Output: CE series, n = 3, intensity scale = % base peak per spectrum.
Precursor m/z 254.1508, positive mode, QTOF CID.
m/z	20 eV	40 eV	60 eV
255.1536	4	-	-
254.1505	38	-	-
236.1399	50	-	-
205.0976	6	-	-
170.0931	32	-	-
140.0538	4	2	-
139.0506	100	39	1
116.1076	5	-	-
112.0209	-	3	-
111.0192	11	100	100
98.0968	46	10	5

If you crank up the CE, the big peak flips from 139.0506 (C6H7N2O2+) to 111.0192 (C4H3N2O2+).
1. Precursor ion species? [M+H]+
2. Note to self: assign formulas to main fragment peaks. 236.1399 C12H18N3O2+; 170.0931 C7H12N3O2+; 139.0506 C6H7N2O2+; 111.0192 C4H3N2O2+; 98.0968 C6H12N+
3. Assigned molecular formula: C12H19N3O3
4. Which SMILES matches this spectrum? CCOc1cc(C(=O)N(C)C2CCCC2O)n[nH]1
5. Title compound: 5-ethoxy-N-[(1R,2R)-2-hydroxycyclopentyl]-N-methyl-1H-pyrazole-3-carboxamide
